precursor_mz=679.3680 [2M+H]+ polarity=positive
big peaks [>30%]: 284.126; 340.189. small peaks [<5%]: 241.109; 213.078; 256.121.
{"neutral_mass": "339.1808", "formula": "C17H21N7O", "fragments": "340.189 C17H22N7O+; 284.126 C13H14N7O+", "smiles": "CCn1nnnc1-c1cccc(NC(=O)c2cnn(C(C)(C)C)c2)c1", "instrument": "Bruker timsTOF Pro 2", "collision_energy": "40 eV", "ccs": "266.7"}
